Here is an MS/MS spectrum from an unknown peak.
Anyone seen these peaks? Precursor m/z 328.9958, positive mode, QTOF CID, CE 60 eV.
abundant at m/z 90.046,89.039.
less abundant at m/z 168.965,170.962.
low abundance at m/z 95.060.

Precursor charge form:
[M+H]+
Deduce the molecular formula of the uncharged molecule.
C12H13BrN2O2S
Any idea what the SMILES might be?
Cc1cc(C)n(S(=O)(=O)c2cc(Br)ccc2C)n1
